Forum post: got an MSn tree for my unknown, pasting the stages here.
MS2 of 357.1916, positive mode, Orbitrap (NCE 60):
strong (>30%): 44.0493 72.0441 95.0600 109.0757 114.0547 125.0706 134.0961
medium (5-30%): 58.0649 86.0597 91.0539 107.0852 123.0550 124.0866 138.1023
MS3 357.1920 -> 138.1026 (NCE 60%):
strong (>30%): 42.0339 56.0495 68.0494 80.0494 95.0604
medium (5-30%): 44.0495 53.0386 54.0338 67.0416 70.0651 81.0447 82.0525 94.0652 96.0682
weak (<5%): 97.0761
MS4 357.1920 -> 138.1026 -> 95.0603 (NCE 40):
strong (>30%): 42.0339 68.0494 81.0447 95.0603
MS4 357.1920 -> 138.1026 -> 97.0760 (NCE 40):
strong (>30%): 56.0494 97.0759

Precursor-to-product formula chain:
C19H25N4O3+ -(C12H13NO3)-> C7H12N3+ -(C2H5N)-> C5H7N2+
C19H25N4O3+ -(C12H13NO3)-> C7H12N3+ -(C2H3N)-> C5H9N2+
Ion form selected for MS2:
[M+H]+
Formula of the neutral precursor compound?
C19H24N4O3
Resolved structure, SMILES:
CCc1cc(NC(=O)C2OCC(=O)N(C)C2c2cnn(C)c2)ccc1C
